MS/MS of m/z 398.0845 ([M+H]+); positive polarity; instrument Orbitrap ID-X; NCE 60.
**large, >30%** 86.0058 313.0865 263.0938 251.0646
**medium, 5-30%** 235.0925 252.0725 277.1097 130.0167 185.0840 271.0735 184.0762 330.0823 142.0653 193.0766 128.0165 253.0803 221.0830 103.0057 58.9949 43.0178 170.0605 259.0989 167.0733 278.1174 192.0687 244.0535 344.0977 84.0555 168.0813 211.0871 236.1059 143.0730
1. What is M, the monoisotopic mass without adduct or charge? 397.0764
2. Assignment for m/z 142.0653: C10H8N+
3. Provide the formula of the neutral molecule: C19H16ClN5OS
4. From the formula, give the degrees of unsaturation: 14
5. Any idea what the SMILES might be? CC(O)(C#Cc1ccc2c(c1)N(c1nc(N)ncc1Cl)CC2)c1nccs1
